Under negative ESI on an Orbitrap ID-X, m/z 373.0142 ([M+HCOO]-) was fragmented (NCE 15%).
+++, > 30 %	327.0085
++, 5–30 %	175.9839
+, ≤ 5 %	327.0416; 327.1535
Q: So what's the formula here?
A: C10H11F3N2O3S2
Q: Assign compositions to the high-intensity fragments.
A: 327.0085 C10H10F3N2O3S2-
Q: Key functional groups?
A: amide, sulfonamide, thiophene, trifluoromethyl
Q: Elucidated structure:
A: NS(=O)(=O)c1ccc(CC(=O)NC2(C(F)(F)F)CC2)s1
